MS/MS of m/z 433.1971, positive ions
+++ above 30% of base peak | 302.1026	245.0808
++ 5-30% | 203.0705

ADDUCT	[M+H]+
CANDIDATE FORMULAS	C18H33ClN6S2 (+0.4 ppm), C22H28N2O7 (+0.4 ppm), C23H32N2O2S2 (-1.6 ppm); 81 CHNOPSFCl formulas within 5 ppm
FORMULA	C22H28N2O7
SMILES	Cc1c(CCC(=O)NCC(=O)NC(CC(C)C)C(=O)O)c(=O)oc2c(C)c(O)ccc12
NAME	EiM07-28458
INSTRUMENT	Orbitrap ID-X
COLLISION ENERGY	NCE 20
